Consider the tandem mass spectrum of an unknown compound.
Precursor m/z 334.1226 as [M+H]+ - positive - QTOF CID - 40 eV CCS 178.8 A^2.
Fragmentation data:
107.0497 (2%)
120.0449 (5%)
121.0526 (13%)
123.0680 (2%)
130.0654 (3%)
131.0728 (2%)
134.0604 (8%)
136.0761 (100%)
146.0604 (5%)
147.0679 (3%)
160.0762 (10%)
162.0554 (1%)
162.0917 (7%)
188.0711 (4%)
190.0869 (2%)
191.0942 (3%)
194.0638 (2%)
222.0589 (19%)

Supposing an [M+H]+ ion, M works out to 334.1226 - 1.0073 = 333.1153 Da.
Of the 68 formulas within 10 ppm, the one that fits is C16H19N3O3S (+1.8 ppm, RDBE 9).
Fragment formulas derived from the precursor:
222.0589 C11H12NO2S+, loss of C5H8N2O
162.0917 C10H12NO+, loss of C6H8N2O2S
160.0762 C10H10NO+, loss of C6H10N2O2S
136.0761 C8H10NO+, loss of C8H10N2O2S
134.0604 C8H8NO+, loss of C8H12N2O2S
121.0526 C7H7NO+, loss of C9H13N2O2S
120.0449 C7H6NO+, loss of C9H14N2O2S
Product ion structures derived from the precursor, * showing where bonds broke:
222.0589 *SC1CCN(c2ccccc2OC)C1=O
160.0762 *c1ccccc1N1CCC(*)C1=O
136.0761 *CN(*)c1ccccc1OC
134.0604 *CN(*)c1ccccc1OC
The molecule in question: 1-(2-methoxyphenyl)-3-[(5-propyl-1,3,4-oxadiazol-2-yl)sulfanyl]pyrrolidin-2-one (C16H19N3O3S), SMILES CCCc1nnc(SC2CCN(c3ccccc3OC)C2=O)o1.
